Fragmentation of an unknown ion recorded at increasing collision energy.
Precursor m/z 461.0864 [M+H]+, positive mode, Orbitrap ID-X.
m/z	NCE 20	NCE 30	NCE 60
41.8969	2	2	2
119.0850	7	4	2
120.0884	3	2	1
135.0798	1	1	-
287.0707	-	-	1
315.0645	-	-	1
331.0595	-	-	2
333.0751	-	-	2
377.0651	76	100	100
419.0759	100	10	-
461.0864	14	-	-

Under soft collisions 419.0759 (C23H15O8+) leads; under hard collisions 377.0651 (C21H13O7+) leads.
Which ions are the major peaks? 419.0759 C23H15O8+, 377.0651 C21H13O7+. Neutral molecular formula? C25H16O9. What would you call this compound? 6-Carboxyfluorescein diacetate. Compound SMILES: CC(=O)Oc1ccc2c(c1)Oc1cc(OC(C)=O)ccc1C21OC(=O)c2ccc(C(=O)O)cc21.
